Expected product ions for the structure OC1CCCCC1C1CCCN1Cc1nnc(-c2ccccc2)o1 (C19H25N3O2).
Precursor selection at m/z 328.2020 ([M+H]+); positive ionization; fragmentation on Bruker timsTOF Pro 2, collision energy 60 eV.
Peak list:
84.0821 Th, 100 C5H10N+; 82.0664 Th, 7 C5H8N+; 93.0711 Th, 6 C7H9+; 91.0551 Th, 5 C7H7+; 79.0557 Th, 4 C6H7+; 77.0399 Th, 4 C6H5+; 105.0342 Th, 3; 152.1444 Th, 3 C10H18N+
81.0711 Th, 3 C6H9+; 95.0865 Th, 3 C7H11+; 164.1442 Th, 3 C11H18N+; 107.0859 Th, 3 C8H11+; 100.0766 Th, 2; 135.1174 Th, 2 C10H15+
